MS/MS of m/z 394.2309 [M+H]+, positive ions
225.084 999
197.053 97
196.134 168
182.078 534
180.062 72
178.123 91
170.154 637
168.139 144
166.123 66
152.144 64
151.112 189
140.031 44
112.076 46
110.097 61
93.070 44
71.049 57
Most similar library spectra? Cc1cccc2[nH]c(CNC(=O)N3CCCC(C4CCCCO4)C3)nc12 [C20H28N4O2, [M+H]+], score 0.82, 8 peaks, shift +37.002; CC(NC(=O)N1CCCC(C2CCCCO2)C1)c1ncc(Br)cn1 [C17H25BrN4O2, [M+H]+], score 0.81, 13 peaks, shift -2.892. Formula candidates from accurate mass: C18H30F3N3O3 (-0.8 ppm), C21H29F2N3O2 (+2.1 ppm), C11H30F3N9OS (-2.5 ppm), C23H36ClNS (-5.3 ppm); 49 CHNOPSFCl formulas within 10 ppm. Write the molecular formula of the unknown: C21H29F2N3O2. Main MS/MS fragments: 225.084 C11H11F2N2O+; 197.053 C9H7F2N2O+; 196.134 C11H18NO2+; 182.078 C10H10F2N+; 178.123 C11H16NO+; 170.154 C10H20NO+; 168.139 C10H18NO+; 151.112 C10H15O+. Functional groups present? aniline nitrogen, urea, benzene ring, piperidine, pyrrolidine, aryl fluoride. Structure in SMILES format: O=C(NC1CCN(c2c(F)cccc2F)C1)N1CCCC(C2CCCCO2)C1. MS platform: Bruker timsTOF Pro 2. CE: 40 eV. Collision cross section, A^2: 191.9.
